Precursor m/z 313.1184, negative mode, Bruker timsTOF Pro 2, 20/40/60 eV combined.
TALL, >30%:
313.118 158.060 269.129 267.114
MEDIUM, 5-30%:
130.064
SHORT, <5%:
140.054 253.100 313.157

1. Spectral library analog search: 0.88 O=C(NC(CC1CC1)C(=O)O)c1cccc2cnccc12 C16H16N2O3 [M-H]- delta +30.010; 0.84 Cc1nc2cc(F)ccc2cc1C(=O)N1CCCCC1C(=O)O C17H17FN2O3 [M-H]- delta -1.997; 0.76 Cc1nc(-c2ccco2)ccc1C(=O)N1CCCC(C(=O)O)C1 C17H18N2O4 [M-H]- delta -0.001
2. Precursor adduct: [M-H]-
3. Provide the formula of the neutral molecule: C17H18N2O4
4. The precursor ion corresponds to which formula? C17H17N2O4-
5. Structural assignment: Cc1nc(-c2ccco2)ccc1C(=O)N1CCCCC1C(=O)O
